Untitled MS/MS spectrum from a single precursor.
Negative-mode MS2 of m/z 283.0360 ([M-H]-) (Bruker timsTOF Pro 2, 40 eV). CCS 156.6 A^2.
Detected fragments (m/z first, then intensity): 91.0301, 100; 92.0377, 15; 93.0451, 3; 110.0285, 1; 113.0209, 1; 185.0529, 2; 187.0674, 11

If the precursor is [M-H]-, then M = 283.0360 + 1.0073 = 284.0433 Da.
Mass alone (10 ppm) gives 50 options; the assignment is C12H10F2N2O2S, error +0.6 ppm, RDBE 8.
Annotated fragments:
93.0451 C5H5N2-, loss of C7H4F2O2S
92.0377 C5H4N2-, loss of C7H5F2O2S
91.0301 C5H3N2-, loss of C7H6F2O2S
Which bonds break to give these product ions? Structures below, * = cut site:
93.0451 *Nc1ccccn1
92.0377 *Nc1ccccn1
91.0301 *Nc1ccccn1
The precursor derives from 1-(2,4-difluorophenyl)-N-(pyridin-2-yl)methanesulfonamide (C12H10F2N2O2S), SMILES c1cccc(NS(=O)(=O)Cc2ccc(F)cc2F)n1.
